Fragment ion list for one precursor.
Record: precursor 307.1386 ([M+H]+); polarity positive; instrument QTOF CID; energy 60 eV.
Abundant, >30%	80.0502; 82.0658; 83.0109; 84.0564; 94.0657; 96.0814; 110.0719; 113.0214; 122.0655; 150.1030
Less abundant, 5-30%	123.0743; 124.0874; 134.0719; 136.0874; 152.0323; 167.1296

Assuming [M+H]+, subtracting the adduct gives 307.1386 - 1.0073 = 306.1313 Da for the neutral.
There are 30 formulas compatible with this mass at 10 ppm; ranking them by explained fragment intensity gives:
C12H17F3N4O2 +3.1 ppm, 100%
C10H14N10O2 +3.9 ppm, 100%
C15H16F2N4O +6.9 ppm, 100%
C13H21F2N2O2P +1.5 ppm, 97%
Candidates C12H17F3N4O2 and C10H14N10O2 share identical fragment coverage; final call C12H17F3N4O2 (+3.1 ppm, RDBE 5).
Working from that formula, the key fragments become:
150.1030 C8H12N3+, loss of C4H6F3NO2
113.0214 C3H4F3O+, loss of C9H14N4O
96.0814 C6H10N+, loss of C6H8F3N3O2
84.0564 C3H6N3+, loss of C9H12F3NO2
82.0658 C5H8N+, loss of C7H10F3N3O2
Fragment-to-structure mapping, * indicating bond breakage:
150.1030 *CCC(CC*)c1nncn1C
113.0214 *COCC(F)(F)F
84.0564 *c1nncn1C
82.0658 *C1CCN(*)CC1
The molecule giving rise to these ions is Cn1cnnc1C1CCN(C(=O)COCC(F)(F)F)CC1 (C12H17F3N4O2).
Some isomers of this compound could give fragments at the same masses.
